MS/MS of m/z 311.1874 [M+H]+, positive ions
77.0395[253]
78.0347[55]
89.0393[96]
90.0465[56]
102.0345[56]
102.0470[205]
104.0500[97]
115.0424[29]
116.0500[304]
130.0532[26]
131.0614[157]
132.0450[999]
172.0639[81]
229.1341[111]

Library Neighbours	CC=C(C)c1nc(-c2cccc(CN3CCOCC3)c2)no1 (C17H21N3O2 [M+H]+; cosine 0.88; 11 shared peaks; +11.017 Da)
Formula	C18H22N4O
Fragments	229.1341 C14H17N2O+; 172.0639 C10H8N2O+; 131.0614 C8H7N2+; 90.0465 C7H6+; 89.0393 C7H5+; 78.0347 C5H4N+; 77.0395 C6H5+
Diagnostic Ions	77.0395 = phenyl
Smiles	CCC(C)Cc1nc(-c2cccc(Cn3ccnc3C)c2)no1
Name	3-{3-[(2-methyl-1H-imidazol-1-yl)methyl]phenyl}-5-(2-methylbutyl)-1,2,4-oxadiazole
Instrument	Bruker timsTOF Pro 2
Collision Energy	60 eV
Ccs	187.0
